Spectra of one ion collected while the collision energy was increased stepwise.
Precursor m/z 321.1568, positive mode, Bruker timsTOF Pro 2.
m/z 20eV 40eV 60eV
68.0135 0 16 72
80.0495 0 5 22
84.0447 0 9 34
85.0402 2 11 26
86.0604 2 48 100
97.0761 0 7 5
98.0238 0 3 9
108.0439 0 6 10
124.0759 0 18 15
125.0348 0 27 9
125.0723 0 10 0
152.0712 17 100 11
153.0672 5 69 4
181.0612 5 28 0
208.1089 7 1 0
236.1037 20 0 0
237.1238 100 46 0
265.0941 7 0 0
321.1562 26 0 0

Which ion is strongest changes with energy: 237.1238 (C12H17N2O3+) at the low end, 86.0604 (C4H8NO+) at the high end.
ADDUCT: [M+H]+
FORMULA: C15H20N4O4
SMILES: CCC(C)c1cc(C(=O)N2CCOCC2c2nnc(C)o2)on1
